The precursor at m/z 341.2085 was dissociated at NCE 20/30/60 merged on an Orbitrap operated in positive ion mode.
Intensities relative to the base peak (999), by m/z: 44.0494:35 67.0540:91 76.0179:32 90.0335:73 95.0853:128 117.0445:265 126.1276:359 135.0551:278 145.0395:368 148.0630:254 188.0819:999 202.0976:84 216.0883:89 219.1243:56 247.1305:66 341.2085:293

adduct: [M+H]+
formula: C18H24N6O
smiles: CN1CCN(C(=O)c2cncc(-n3ccnn3)c2)C2(CCCCC2)C1
name: 4-methyl-1-[5-(1H-1,2,3-triazol-1-yl)pyridine-3-carbonyl]-1,4-diazaspiro[5.5]undecane
